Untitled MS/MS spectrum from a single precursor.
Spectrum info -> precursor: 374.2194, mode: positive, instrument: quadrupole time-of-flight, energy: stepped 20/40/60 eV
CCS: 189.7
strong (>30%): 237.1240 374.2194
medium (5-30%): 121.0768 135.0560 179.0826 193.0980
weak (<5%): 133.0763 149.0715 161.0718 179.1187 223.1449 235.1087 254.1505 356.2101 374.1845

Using [M+H]+, the arithmetic 374.2194 - 1.0073 gives 373.2121 Da for M.
The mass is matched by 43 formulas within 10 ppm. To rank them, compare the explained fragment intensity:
C19H27N5O3 +2.0 ppm, 100%
C13H28N9O2P +4.7 ppm, 100%
C17H26F3N5O +8.5 ppm, 100%
Fragment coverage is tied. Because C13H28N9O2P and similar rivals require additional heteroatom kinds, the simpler C19H27N5O3 is chosen (+2.0 ppm; RDBE 9).
Major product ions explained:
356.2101 C19H26N5O2+, loss of water (H2O)
237.1240 C12H17N2O3+, loss of C7H11N3
193.0980 C10H13N2O2+, loss of C9H15N3O
179.0826 C9H11N2O2+, loss of C10H17N3O
135.0560 C7H7N2O+, loss of C12H21N3O2
121.0768 C7H9N2+, loss of C12H19N3O3
Compound: COCCn1nc(C(=O)N2CCCc3n[nH]cc3C2)c2c1C(C)OC(C)C2; Formula: C19H27N5O3
